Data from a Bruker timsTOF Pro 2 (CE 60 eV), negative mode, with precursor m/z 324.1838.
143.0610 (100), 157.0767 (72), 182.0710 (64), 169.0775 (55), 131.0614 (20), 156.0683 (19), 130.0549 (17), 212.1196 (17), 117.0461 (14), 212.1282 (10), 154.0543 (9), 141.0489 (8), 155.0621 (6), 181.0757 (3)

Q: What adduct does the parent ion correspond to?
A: [M-H]-
Q: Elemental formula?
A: C18H23N5O
Q: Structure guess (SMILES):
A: CCCc1noc(CN2CCC(c3nc4ccccc4[nH]3)CC2)n1
Q: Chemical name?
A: 2-{1-[(3-propyl-1,2,4-oxadiazol-5-yl)methyl]piperidin-4-yl}-1H-1,3-benzodiazole
